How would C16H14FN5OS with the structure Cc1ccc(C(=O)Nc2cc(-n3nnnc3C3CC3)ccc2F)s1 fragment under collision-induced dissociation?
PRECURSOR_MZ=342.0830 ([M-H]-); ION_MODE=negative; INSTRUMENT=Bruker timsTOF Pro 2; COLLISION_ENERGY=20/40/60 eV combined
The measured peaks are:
mass       int        label
97.011     5          C5H5S-
122.028    5
157.028    6
171.053    7
172.064    31
183.044    6
197.059    8
198.067    8
216.058    16
253.032    15
261.090    6
279.047    25
293.062    11
294.070    51
322.077    100        C16H12N5OS-
342.083    35         C16H13FN5OS-
